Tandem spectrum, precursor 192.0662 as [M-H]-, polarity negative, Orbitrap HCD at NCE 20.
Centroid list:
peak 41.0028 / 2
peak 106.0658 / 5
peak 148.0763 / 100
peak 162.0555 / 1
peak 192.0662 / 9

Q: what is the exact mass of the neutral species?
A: 193.0739
Q: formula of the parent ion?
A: C10H10NO3-
Q: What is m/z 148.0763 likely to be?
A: C9H10NO-
Q: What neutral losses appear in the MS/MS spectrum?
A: CO2 (carbon dioxide) to 148.0763
Q: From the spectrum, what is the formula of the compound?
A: C10H11NO3
Q: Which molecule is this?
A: 5-acetamido-2-methylbenzoic acid
Q: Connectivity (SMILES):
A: CC(=O)Nc1ccc(C)c(C(=O)O)c1
